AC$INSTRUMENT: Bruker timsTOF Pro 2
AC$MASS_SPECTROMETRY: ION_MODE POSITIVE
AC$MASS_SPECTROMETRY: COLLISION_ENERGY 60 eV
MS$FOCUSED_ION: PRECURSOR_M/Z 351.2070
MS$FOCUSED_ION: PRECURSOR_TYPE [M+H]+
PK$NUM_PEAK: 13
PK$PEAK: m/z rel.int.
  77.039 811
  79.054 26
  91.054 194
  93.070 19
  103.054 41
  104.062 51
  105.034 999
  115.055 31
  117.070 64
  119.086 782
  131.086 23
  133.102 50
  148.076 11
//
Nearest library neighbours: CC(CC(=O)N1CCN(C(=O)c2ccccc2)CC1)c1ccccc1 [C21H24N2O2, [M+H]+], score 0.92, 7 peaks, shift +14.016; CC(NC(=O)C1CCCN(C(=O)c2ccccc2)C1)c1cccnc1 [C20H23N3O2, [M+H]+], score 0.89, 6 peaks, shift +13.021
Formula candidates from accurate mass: C13H28FN6O2P (+0.5 ppm), C22H26N2O2 (+0.8 ppm), C14H27F5N2O2 (+1.3 ppm), C14H31ClN6S (-6.3 ppm), C20H25F3N2 (+7.8 ppm); 32 CHNOPSFCl formulas within 10 ppm
State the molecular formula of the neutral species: C22H26N2O2
Elemental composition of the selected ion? C22H27N2O2+
Any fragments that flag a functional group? 105.034 = benzoyl, 91.054 = benzyl/tropylium, 77.039 = phenyl
Record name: 1-(4-benzoylpiperazin-1-yl)-3-(2,4-dimethylphenyl)propan-1-one
Proposed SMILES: Cc1ccc(CCC(=O)N2CCN(C(=O)c3ccccc3)CC2)c(C)c1
